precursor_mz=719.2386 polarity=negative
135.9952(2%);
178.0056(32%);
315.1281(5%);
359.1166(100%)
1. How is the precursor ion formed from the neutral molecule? [2M-H]-
2. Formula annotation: C19H21ClN2O3
3. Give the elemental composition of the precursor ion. C38H41Cl2N4O6-
4. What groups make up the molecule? carboxylic acid; tertiary amine; benzene ring; pyrrolidine; aryl chloride
5. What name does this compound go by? 1-{[5-(3-chlorophenyl)-1,3-oxazol-2-yl]methyl}-octahydro-1H-indole-2-carboxylic acid
6. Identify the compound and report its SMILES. O=C(O)C1CC2CCCCC2N1Cc1ncc(-c2cccc(Cl)c2)o1
7. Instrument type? Bruker timsTOF Pro 2
8. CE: stepped 20/40/60 eV
9. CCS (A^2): 257.1
